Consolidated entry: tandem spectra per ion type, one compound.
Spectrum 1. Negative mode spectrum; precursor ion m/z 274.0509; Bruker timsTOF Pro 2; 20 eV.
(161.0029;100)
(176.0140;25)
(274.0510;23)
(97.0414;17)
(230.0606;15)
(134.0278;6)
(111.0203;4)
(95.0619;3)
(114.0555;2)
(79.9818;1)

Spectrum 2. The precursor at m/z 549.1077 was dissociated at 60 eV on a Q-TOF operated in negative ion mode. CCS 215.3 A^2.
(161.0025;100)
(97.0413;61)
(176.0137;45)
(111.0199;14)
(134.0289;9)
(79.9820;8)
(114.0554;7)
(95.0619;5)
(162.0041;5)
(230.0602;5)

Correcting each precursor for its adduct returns 275.0582 from 274.0509 as [M-H]-, 275.0575 from 549.1077 as [2M-H]-.
Which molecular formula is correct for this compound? C9H13N3O5S
Which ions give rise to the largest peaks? from the [M-H]- precursor, 230.0606 C8H12N3O3S-; 176.0140 C4H6N3O3S-; 161.0029 C4H5N2O3S-; 134.0278 C4H8NO2S-; 97.0414 C4H5N2O-
Structure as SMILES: Cc1onc(N)c1S(=O)(=O)NC1CC(C(=O)O)C1
